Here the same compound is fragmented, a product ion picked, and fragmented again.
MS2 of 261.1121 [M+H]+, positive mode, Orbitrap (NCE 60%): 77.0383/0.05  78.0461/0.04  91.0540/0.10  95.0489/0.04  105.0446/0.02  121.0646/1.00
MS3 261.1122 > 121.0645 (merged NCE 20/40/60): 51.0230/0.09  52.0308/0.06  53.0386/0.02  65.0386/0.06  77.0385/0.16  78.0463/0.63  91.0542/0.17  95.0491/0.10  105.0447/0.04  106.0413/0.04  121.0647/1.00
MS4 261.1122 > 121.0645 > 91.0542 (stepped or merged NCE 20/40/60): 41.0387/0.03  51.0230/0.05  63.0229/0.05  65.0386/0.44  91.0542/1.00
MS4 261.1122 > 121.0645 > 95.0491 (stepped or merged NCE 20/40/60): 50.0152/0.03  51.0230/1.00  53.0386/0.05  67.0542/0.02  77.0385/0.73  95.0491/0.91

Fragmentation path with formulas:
C15H17O4+ -(C7H8O3)-> C8H9O+ -(CH2O)-> C7H7+
C15H17O4+ -(C7H8O3)-> C8H9O+ -(C2H2)-> C6H7O+
{"formula": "C15H16O4", "smiles": "COc1ccc(CCc2cc(OC)cc(=O)o2)cc1", "name": "7,8-Dihydroyangonin"}
